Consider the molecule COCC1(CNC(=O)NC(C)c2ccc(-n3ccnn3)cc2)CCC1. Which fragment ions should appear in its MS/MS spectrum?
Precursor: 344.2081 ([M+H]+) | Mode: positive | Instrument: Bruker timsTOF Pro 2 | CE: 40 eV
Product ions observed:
79.0548: 13 C6H7+,
81.0703: 55 C6H9+,
98.0971: 12 C6H12N+,
103.0548: 14 C8H7+,
104.0625: 100 C8H8+,
117.0704: 16,
144.0818: 83,
215.0936: 12 C11H11N4O+
